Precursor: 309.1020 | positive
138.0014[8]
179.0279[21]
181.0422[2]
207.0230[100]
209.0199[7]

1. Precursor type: [M+H]+
2. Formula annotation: C13H16N4O3S
3. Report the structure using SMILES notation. CC(=O)NCCNC(=O)c1sc2ncn(C)c(=O)c2c1C
4. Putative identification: N-[2-({3,5-dimethyl-4-oxo-3H,4H-thieno[2,3-d]pyrimidin-6-yl}formamido)ethyl]acetamide
5. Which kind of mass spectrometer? Bruker timsTOF Pro 2
6. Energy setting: 40 eV
7. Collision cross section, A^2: 170.8
